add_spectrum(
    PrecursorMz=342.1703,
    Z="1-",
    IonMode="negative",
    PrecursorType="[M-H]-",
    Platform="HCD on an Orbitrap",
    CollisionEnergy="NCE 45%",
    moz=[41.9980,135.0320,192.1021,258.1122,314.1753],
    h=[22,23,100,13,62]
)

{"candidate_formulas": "C15H26ClN5O2 (+0.2 ppm), C20H25NO4 (-2.3 ppm), C11H27FN5O4P (-2.6 ppm); 20 CHNOPSFCl formulas within 5 ppm", "formula": "C20H25NO4", "fragments": "314.1753 C19H24NO3-; 258.1122 C15H16NO3-; 192.1021 C11H14NO2-; 135.0320 C7H5NO2-; 41.9980 CNO-", "neutral_losses": "CO (carbon monoxide) to 314.1753", "diagnostic_ions": "41.9980 = cyanate", "smiles": "CCCCOC(=O)c1ccc(N2C(=O)C3CCC(C)CC3C2=O)cc1"}
